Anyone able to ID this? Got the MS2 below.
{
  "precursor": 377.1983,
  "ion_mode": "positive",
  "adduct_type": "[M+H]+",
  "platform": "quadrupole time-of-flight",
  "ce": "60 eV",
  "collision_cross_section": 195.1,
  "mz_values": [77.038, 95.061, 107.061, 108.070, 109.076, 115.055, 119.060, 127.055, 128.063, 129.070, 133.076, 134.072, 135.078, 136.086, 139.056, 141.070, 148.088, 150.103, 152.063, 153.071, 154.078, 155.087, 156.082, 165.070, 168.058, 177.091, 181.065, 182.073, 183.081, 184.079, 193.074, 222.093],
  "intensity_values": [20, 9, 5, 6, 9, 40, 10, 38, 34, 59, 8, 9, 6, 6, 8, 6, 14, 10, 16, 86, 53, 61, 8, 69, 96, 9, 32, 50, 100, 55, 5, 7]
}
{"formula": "C22H24N4O2", "smiles": "Cn1cc(C2NC(=O)CCC2NCc2cccc(Oc3ccccc3)c2)cn1"}
